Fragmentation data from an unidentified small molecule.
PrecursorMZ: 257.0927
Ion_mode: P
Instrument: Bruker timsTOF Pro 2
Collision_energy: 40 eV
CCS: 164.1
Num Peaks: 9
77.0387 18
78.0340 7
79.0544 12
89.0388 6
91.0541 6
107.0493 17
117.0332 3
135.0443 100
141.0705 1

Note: [M+H]+ assumed; M = 257.0927 - 1.0073 = 256.0854 Da.
The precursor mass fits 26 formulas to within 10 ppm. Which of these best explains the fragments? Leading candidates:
C7H12N8OS -0.2 ppm, 99%
C14H12N2O3 +2.5 ppm, 100%
C8H13N6O2P +6.5 ppm, 100%
C7H9FN8O2 +8.5 ppm, 100%
Fragment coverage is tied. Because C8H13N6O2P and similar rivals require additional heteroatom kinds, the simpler C14H12N2O3 is chosen (+2.5 ppm; RDBE 10).
Breaking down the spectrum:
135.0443 C8H7O2+, loss of C6H6N2O
107.0493 C7H7O+, loss of C7H6N2O2
91.0541 C7H7+, loss of C7H6N2O3; benzyl/tropylium
89.0388 C7H5+, loss of C7H8N2O3
79.0544 C6H7+, loss of C8H6N2O3
78.0340 C5H4N+, loss of C9H9NO3
77.0387 C6H5+, loss of C8H8N2O3; phenyl
Compound: c1(CNC(=O)c2ccccn2)cccc(C(=O)O)c1; Formula: C14H12N2O3
